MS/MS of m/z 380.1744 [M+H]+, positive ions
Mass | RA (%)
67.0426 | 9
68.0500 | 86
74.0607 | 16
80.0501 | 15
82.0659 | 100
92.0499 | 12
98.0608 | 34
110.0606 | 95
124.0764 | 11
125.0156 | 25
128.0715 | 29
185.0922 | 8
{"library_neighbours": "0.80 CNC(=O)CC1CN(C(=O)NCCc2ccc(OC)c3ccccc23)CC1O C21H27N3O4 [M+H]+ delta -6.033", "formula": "C19H26ClN3O3", "fragments": "128.0715 C6H10NO2+; 110.0606 C6H8NO+; 98.0608 C5H8NO+; 82.0659 C5H8N+; 68.0500 C4H6N+", "diagnostic_ions": "125.0156 = chlorobenzyl", "smiles": "CNC(=O)CC1CN(C(=O)NCC2CC(c3ccc(Cl)cc3)C2)CC1O", "instrument": "Bruker timsTOF Pro 2", "collision_energy": "60 eV", "ccs": "200.0"}
